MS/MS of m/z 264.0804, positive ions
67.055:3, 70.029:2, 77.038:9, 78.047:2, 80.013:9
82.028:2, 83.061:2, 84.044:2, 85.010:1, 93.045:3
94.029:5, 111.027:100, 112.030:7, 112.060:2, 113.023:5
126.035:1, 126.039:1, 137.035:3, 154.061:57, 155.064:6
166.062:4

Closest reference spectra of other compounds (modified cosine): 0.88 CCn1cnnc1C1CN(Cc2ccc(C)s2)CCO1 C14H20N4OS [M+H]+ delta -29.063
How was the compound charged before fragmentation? [M+H]+
Calc. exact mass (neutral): 263.0728
What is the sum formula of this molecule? C12H13N3O2S
Connectivity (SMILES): Cc1ccsc1CNC(=O)c1ccc(=O)n(C)n1
What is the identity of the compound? 1-methyl-N-[(3-methylthiophen-2-yl)methyl]-6-oxo-1,6-dihydropyridazine-3-carboxamide
Instrument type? Bruker timsTOF Pro 2
Energy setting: 40 eV
Collision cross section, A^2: 167.4
